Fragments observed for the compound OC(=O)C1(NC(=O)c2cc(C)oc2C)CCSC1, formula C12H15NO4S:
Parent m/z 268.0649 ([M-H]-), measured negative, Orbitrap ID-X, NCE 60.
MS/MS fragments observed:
41.003 17
41.998 40
57.034 26
93.035 12
94.066 5
95.050 89
108.046 5
120.046 40
121.030 7
121.054 16
122.038 5
134.061 6
135.070 5
136.077 100
163.064 21
178.087 8
